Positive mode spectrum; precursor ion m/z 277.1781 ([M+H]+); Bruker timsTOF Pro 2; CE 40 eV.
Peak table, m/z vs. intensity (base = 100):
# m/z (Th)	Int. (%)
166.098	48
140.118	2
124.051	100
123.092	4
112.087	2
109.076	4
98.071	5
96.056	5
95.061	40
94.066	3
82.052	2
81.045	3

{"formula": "C13H20N6O", "smiles": "CC(C)c1nn(C)cc1NC(=O)NCCc1cn[nH]c1"}
